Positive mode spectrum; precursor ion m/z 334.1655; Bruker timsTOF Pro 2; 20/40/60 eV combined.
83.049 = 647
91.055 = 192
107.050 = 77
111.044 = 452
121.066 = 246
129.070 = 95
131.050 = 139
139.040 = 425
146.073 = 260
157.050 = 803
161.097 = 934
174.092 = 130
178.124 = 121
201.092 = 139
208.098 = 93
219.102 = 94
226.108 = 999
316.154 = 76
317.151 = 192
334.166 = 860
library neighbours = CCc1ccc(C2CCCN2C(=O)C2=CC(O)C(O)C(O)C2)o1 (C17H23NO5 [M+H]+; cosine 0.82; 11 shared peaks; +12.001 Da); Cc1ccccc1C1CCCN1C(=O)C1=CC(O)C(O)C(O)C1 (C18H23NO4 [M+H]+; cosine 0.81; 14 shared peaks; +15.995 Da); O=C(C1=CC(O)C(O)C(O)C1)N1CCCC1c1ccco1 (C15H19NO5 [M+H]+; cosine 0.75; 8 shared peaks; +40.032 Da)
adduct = [M+H]+
neutral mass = 333.1576
formula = C18H23NO5
fragments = 226.108 C11H16NO4+; 161.097 C11H13O+; 157.050 C7H9O4+; 111.044 C6H7O2+; 83.049 C5H7O+
diagnostic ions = 91.055 = benzyl/tropylium
smiles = COc1ccc(C2CCCN2C(=O)C2=CC(O)C(O)C(O)C2)cc1
